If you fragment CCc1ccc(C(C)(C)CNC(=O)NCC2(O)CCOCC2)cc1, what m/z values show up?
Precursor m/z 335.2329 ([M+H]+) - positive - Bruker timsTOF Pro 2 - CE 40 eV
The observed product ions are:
below 5%: m/z 69.070	77.039	81.057	91.054	94.065	127.087	133.101
5-30%: m/z 67.054	79.054	84.081	96.081	161.133	204.138
above 30% of base peak: m/z 97.065	114.092	119.086
Ion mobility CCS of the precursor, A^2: 179.7
